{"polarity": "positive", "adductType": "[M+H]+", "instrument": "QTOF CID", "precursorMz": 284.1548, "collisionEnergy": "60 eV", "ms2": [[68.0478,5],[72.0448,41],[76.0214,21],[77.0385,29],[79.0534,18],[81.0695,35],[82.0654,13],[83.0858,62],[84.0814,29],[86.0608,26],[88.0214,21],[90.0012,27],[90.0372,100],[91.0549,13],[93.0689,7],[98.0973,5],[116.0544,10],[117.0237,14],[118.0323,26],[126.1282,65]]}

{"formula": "C12H21N5OS", "smiles": "CCN(C(=O)CSc1nnnn1C)C1CCCCC1"}
